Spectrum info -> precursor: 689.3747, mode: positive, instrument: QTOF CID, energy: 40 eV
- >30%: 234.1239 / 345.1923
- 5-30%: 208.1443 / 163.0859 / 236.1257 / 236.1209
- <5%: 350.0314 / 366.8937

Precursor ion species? [2M+H]+
Enter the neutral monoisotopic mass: 344.1848
Suggest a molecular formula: C18H24N4O3
Best-matching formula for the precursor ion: C36H49N8O6+
Give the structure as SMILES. CCN1C(=O)CCC(C(=O)NCCc2ccco2)C1c1ccnn1C
